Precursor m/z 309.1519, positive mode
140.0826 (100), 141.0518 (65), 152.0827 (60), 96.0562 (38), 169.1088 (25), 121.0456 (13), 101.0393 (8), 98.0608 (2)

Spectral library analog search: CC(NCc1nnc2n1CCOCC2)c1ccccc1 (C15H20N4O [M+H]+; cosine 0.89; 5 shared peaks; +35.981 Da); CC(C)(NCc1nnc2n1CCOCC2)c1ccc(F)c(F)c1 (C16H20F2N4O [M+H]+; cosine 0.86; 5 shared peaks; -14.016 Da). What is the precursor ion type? [M+H]+. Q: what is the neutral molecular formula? C15H18F2N4O. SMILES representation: CC(NCc1nnc2n1CCOCC2)c1ccc(F)cc1F. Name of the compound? [(1S)-1-(2,4-difluorophenyl)ethyl]({5H,6H,8H,9H-[1,2,4]triazolo[4,3-d][1,4]oxazepin-3-yl}methyl)amine. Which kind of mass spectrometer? Bruker timsTOF Pro 2. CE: 40 eV. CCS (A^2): 164.4.
